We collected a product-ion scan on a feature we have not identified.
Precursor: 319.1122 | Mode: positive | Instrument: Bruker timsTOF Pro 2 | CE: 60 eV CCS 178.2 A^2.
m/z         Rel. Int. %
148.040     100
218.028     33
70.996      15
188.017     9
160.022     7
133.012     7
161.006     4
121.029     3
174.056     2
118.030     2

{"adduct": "[M+H]+", "formula": "C16H18N2O3S", "smiles": "CC(C)(C)NC(=O)Cc1csc(-c2ccc3c(c2)OCO3)n1", "name": "2-[2-(1,3-dioxaindan-5-yl)-1,3-thiazol-4-yl]-N-tert-butylacetamide"}
